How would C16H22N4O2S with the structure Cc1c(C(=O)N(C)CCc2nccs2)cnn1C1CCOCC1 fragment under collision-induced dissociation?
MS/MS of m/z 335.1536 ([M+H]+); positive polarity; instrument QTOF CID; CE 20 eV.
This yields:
109.0397 <0.03> (C5H5N2O+)
112.0217 <0.08> (C5H6NS+)
193.0976 <1.00> (C10H13N2O2+)
224.1392 <0.22> (C11H18N3O2+)
335.1531 <0.30> (C16H23N4O2S+)
Collision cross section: 184.3
